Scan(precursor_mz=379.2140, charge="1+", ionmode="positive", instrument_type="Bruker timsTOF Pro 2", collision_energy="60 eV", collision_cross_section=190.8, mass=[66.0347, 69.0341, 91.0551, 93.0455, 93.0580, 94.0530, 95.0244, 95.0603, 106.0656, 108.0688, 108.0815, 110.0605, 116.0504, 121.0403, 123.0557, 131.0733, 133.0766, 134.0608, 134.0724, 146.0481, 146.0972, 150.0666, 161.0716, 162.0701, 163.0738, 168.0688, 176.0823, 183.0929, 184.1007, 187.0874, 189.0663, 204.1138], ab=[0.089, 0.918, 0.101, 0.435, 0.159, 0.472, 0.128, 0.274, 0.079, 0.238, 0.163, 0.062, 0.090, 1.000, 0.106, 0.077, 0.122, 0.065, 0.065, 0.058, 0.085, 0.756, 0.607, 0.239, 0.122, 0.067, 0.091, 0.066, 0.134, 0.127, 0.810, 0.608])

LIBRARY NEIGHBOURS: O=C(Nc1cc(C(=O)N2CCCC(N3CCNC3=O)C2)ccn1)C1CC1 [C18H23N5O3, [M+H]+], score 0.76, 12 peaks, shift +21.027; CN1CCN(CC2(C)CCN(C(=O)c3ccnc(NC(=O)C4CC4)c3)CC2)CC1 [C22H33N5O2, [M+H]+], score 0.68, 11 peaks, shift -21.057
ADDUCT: [M+H]+
FORMULA: C22H26N4O2
SMILES: Cc1cccc(NC2CCN(C(=O)c3ccnc(NC(=O)C4CC4)c3)CC2)c1
